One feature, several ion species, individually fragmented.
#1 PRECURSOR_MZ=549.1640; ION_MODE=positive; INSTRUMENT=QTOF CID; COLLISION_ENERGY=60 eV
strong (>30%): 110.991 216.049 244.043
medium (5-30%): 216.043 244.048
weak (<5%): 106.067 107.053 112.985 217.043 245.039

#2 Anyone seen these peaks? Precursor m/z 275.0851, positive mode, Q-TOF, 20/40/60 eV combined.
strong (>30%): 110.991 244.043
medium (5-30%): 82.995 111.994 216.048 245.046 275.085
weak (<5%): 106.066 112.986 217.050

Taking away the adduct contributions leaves 274.0784 from 549.1640 as [2M+H]+, 274.0778 from 275.0851 as [M+H]+.
1. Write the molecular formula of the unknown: C14H14N2O2S
2. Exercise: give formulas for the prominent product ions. from the [2M+H]+ precursor, 244.043 C13H10NO2S+; 216.049 C12H10NOS+; 110.991 C5H3OS+
3. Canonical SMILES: CNC(=O)Cc1ccc(NC(=O)c2cccs2)cc1
